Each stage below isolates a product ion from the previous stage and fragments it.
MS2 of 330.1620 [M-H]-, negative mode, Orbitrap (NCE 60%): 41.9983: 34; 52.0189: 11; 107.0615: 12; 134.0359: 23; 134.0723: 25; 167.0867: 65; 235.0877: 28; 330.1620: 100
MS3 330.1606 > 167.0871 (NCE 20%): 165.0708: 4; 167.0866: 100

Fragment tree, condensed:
C21H20N3O- -(C8H9N3O)-> C13H11-
Suggest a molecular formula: C21H21N3O. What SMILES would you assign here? c1(C(=O)Nc2c3c(nn2C)CCC3)ccc(Cc2ccccc2)cc1.
